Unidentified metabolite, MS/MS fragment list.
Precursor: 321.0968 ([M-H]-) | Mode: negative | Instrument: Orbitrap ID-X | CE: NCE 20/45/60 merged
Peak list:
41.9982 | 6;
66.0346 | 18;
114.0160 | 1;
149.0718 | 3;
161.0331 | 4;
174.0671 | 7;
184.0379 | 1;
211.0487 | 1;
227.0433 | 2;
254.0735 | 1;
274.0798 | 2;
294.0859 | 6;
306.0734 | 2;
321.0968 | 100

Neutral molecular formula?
C15H13F3N4O
Best-matching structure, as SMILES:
O=c1[nH]c(C2CC2)nc2c1CN(c1ccc(C(F)(F)F)cn1)C2
